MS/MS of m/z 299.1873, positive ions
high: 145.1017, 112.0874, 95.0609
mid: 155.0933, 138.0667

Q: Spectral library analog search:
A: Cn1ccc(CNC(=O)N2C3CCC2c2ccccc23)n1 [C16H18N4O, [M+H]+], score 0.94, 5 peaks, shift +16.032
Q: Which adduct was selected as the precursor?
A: [M+H]+
Q: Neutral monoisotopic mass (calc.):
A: 298.1794
Q: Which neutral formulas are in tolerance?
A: C17H22N4O (+2.2 ppm), C15H27N2O2P (-3.3 ppm), C17H30S2 (+3.8 ppm), C11H24F2N4O3 (-5.4 ppm); 17 CHNOPSFCl formulas within 10 ppm
Q: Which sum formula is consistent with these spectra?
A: C17H22N4O
Q: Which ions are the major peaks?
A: 155.0933 C6H11N4O+, 145.1017 C11H13+, 138.0667 C6H8N3O+, 112.0874 C5H10N3+, 95.0609 C5H7N2+
Q: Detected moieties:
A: urea; benzene ring; imidazole
Q: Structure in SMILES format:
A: Cc1ccc2c(c1)C(NC(=O)NCc1cn(C)cn1)C(C)C2
Q: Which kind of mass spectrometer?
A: Bruker timsTOF Pro 2
Q: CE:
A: 20 eV
Q: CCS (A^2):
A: 177.4
